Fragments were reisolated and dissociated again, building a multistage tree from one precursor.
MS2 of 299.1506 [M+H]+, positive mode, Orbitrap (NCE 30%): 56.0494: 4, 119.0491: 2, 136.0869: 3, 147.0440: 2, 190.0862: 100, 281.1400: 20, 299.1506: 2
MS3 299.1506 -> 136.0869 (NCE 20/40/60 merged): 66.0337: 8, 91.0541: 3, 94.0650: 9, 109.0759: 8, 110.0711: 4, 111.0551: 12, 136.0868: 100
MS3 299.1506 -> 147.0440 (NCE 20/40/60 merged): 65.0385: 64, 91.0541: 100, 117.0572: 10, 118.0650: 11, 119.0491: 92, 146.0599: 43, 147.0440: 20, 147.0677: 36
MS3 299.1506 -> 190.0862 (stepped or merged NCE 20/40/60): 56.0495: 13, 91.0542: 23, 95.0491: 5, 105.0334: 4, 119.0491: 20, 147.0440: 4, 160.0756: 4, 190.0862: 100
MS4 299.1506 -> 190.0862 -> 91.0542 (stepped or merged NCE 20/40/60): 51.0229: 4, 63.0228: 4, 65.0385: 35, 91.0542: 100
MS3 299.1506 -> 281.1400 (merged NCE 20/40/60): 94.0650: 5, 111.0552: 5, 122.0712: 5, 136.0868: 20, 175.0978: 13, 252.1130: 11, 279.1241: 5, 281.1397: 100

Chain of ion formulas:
C16H19N4O2+ -(C9H9NO2)-> C7H10N3+
C16H19N4O2+ -(C7H12N4)-> C9H7O2+
C16H19N4O2+ -(C5H7N3)-> C11H12NO2+ -(C4H5NO2)-> C7H7+
C16H19N4O2+ -(H2O)-> C16H17N4O+
Neutral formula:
C16H18N4O2
Molecule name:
4-{2-[(5-methylpyrimidin-2-yl)amino]ethyl}-2,3,4,5-tetrahydro-1,4-benzoxazepin-3-one
Compound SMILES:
Cc1cnc(NCCN2Cc3ccccc3OCC2=O)nc1
